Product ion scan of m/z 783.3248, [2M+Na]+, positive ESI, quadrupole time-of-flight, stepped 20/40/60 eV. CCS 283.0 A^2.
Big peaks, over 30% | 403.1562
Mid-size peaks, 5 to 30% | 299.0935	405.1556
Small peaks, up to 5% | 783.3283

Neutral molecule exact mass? 380.1671
Give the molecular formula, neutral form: C21H24N4OS
Precursor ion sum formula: C42H48N8NaO2S2+
Resolved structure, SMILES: CC(C)N(C(=O)CSc1nncn1C(C)c1ccccc1)c1ccccc1
Compound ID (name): N-phenyl-2-{[4-(1-phenylethyl)-4H-1,2,4-triazol-3-yl]sulfanyl}-N-(propan-2-yl)acetamide
